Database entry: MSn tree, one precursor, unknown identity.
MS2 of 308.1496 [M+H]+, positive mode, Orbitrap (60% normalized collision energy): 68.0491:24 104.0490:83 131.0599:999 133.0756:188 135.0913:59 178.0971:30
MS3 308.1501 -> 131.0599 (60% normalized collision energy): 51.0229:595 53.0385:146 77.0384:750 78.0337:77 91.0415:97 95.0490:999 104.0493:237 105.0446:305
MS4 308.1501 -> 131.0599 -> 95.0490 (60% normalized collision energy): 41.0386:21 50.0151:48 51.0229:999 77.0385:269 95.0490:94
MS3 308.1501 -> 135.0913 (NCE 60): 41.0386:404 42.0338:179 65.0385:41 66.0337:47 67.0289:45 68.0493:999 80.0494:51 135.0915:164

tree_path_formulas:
C17H18N5O+ -(C9H11N3O)-> C8H7N2+
C17H18N5O+ -(C9H7N3O)-> C8H11N2+
{"formula": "C17H17N5O", "smiles": "Cc1cc(C(=O)NCc2nc3ccccc3[nH]2)nc(C2CC2)n1"}
